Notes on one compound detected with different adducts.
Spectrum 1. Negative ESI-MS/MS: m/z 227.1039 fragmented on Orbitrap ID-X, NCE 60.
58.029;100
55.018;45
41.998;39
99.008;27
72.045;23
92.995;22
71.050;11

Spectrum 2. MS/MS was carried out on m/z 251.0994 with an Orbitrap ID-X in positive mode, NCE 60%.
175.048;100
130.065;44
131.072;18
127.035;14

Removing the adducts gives 228.1112 from 227.1039 as [M-H]-; 228.1102 from 251.0994 as [M+Na]+.
Question: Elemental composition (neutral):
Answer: C10H16N2O4
Question: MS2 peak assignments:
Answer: from the [M-H]- precursor, 99.008 C4H3O3-, 72.045 C3H6NO-, 58.029 C2H4NO-, 55.018 C3H3O-, 41.998 CNO-
Question: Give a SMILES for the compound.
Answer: CC(=O)N1CCN(C(=O)CCC(=O)O)CC1
